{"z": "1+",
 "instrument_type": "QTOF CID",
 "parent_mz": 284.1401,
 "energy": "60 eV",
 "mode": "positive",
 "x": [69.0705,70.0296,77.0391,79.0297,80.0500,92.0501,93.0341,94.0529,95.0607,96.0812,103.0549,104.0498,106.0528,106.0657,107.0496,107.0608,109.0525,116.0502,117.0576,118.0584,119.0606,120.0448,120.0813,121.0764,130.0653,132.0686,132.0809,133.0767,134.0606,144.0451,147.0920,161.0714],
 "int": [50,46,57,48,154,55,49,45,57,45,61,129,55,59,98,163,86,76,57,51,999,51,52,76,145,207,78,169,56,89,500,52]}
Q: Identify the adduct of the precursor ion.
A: [M+H]+
Q: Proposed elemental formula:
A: C16H17N3O2
Q: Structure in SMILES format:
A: O=C(Nc1ccc(O)cc1)c1ccnc(C2CCCC2)n1
